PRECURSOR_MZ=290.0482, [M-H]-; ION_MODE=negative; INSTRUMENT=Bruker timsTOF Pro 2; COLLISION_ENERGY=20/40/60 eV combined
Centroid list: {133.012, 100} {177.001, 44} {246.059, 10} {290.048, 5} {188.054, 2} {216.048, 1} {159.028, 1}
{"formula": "C14H13NO4S", "smiles": "O=C(O)C1COCCN1C(=O)c1csc2ccccc12"}
